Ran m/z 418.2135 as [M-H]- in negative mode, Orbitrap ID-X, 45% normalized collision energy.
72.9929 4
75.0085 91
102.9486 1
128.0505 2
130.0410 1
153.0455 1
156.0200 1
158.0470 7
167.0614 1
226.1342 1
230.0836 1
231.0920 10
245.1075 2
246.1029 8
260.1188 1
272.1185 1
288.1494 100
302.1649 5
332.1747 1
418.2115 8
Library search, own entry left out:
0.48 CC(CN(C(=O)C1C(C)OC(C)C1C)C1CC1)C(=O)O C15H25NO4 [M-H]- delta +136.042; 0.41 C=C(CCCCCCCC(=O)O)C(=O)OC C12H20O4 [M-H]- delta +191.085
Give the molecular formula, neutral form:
C25H29N3O3
Peak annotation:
288.1494 C19H18N3-, 231.0920 C16H11N2-, 75.0085 C2H3O3-
What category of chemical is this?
Amines
Elucidated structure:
CC(C)N(CCCCOCC(=O)O)c1cnc(-c2ccccc2)c(-c2ccccc2)n1
